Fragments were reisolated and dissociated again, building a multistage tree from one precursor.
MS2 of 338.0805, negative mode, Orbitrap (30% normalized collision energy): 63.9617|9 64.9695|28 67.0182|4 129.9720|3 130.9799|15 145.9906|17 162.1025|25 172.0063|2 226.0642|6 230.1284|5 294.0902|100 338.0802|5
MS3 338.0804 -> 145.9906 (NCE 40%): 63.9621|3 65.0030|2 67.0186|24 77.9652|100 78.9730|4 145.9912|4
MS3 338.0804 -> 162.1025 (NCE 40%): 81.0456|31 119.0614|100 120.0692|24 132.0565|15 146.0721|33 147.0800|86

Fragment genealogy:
C14H16N3O5S- -(C10H12N2O2)-> C4H4NO3S-
C14H16N3O5S- -(C5H4O5S)-> C9H12N3-
{"adduct": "[M-H]-", "formula": "C14H17N3O5S", "smiles": "Cn1cc(C(=O)O)c(C2CCCN(S(=O)(=O)c3ccoc3)C2)n1"}
